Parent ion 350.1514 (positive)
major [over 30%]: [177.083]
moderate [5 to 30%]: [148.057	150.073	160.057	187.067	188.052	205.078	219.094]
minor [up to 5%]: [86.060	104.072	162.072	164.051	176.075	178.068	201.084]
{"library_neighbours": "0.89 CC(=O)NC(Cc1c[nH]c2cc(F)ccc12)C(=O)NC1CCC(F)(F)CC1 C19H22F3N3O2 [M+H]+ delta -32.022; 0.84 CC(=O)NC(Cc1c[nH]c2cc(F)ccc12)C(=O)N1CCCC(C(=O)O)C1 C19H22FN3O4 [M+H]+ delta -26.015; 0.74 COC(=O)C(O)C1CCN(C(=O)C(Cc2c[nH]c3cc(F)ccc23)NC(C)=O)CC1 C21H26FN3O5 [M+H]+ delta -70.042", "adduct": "[M+H]+", "neutral_mass": "349.1438", "formula": "C17H20FN3O4", "precursor_ion": "C17H21FN3O4+", "fragments": "205.078 C11H10FN2O+, 188.052 C11H7FNO+, 187.067 C11H8FN2+, 177.083 C10H10FN2+, 150.073 C9H9FN+", "name": "3-[2-acetamido-3-(6-fluoro-1H-indol-3-yl)propanamido]-2-methylpropanoic acid", "smiles": "CC(=O)NC(Cc1c[nH]c2cc(F)ccc12)C(=O)NCC(C)C(=O)O", "instrument": "Bruker timsTOF Pro 2", "collision_energy": "40 eV", "ccs": "178.3"}
